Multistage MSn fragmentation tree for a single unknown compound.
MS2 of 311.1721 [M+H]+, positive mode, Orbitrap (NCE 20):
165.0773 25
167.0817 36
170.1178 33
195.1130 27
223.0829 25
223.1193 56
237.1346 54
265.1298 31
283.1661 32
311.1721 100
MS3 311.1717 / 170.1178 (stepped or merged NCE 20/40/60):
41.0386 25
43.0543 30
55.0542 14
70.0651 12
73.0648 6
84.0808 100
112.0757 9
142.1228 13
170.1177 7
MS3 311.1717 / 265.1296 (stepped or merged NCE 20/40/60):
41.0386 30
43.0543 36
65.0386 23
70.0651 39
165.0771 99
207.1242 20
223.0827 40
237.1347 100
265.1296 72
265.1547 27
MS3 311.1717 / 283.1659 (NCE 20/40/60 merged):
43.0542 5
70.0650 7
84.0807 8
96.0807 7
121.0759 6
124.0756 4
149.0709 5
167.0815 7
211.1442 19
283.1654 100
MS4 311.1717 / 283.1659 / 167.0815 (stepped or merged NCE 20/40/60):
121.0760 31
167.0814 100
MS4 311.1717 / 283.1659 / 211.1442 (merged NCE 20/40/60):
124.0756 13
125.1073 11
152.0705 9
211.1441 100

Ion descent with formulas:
C14H23N4O4+, minus C5H7N3O2 gives C9H16NO2+
C14H23N4O4+, minus C2H6O gives C12H17N4O3+
C14H23N4O4+, minus N2 gives C14H23N2O4+, minus C6H12O2 gives C8H11N2O2+
Formula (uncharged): C14H22N4O4. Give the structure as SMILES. C(=O)(COCCC)N1CCCC1c1n[nH]nc1C(=O)OCC.
